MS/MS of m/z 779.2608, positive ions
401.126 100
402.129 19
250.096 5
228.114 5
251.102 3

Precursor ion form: [2M+Na]+
Uncharged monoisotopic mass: 378.1362
Which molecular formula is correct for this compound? C17H22N4O4S
What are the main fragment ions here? 228.114 C13H14N3O+
Putative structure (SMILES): O=C(c1cn2ccccc2n1)N1CCCC(S(=O)(=O)N2CCOCC2)C1
What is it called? 4-[(1-{imidazo[1,2-a]pyridine-2-carbonyl}piperidin-3-yl)sulfonyl]morpholine
Instrument: Bruker timsTOF Pro 2
CE: 60 eV
CCS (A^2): 259.6
